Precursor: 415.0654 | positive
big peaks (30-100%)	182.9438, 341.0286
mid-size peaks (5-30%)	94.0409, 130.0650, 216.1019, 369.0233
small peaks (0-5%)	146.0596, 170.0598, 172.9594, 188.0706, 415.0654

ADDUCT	[M+H]+
NEUTRAL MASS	414.0579
FORMULA	C20H19BrN2O3
FRAGMENTS	369.0233 C18H14BrN2O2+; 341.0286 C17H14BrN2O+; 216.1019 C13H14NO2+; 188.0706 C11H10NO2+; 182.9438 C7H4BrO+; 170.0598 C11H8NO+; 130.0650 C9H8N+
DIAGNOSTIC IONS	130.0650 = indolylmethyl (quinolinium)
RDBE	12
CLASS	Benzene and substituted derivatives
SMILES	c1(Br)ccccc1C(=O)NC(Cc1c[nH]c2ccccc12)C(=O)OCC
INSTRUMENT	Orbitrap ID-X
COLLISION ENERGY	merged NCE 15/20/60
